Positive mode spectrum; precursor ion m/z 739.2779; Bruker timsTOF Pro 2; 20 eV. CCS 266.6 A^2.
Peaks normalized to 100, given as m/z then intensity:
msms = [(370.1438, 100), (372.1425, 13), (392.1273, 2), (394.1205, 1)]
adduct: [2M+H]+
formula: C19H20ClN5O
